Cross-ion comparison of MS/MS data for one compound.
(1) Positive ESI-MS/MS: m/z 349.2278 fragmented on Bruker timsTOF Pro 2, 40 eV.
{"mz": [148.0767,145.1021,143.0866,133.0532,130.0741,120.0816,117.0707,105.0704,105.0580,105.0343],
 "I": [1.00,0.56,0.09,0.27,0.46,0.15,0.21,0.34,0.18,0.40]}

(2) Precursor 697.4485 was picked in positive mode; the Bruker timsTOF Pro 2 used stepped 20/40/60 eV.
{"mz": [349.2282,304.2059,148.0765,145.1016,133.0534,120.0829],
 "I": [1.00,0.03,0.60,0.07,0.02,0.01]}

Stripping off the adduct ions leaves 348.2205 from 349.2278 as [M+H]+, 348.2206 from 697.4485 as [2M+H]+.
1. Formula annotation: C23H28N2O
2. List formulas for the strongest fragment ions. from the [2M+H]+ precursor, 349.2282 C23H29N2O+, 304.2059 C22H26N+, 148.0765 C9H10NO+, 145.1016 C11H13+
3. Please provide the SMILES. Cc1ccccc1C1CC(N(C(=O)c2ccc(C(C)N)cc2)C2CC2)C1
